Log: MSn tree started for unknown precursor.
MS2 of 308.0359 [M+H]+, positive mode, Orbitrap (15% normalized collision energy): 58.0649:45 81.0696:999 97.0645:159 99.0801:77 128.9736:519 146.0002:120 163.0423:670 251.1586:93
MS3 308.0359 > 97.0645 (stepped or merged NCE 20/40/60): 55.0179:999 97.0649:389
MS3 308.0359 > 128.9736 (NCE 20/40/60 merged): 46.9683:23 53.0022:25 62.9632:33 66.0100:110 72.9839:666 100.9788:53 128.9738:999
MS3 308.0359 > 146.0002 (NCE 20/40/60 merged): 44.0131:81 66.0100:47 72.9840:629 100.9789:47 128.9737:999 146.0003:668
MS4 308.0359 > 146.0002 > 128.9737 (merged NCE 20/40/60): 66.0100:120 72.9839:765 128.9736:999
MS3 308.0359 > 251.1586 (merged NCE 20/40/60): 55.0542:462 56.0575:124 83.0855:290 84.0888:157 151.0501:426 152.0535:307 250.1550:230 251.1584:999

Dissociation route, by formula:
C11H15ClNO5S+ -(C5H6ClNO4S)-> C6H9O+
C11H15ClNO5S+ -(C6H13NO3S)-> C5H2ClO2+
C11H15ClNO5S+ -(C6H10O3S)-> C5H5ClNO2+ -(H3N)-> C5H2ClO2+
- Neutral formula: C11H14ClNO5S
- What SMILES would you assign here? O=C(NS(=O)(=O)CC1CCCCO1)c1ccc(Cl)o1
